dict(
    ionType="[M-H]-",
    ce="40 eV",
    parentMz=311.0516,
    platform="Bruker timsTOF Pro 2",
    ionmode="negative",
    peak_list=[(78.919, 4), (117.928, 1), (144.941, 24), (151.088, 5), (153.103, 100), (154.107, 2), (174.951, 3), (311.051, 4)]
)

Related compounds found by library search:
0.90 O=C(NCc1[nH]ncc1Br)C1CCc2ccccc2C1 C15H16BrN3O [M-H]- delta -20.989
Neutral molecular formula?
C12H17BrN4O
Which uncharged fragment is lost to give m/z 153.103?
C4H3BrN2
Which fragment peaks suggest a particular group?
78.919 = bromide
Structure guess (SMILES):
O=C(NCc1[nH]ncc1Br)C12CCCC1NCC2
Identify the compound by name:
rac-(3aR,6aS)-N-[(4-bromo-1H-pyrazol-5-yl)methyl]-octahydrocyclopenta[b]pyrrole-3a-carboxamide
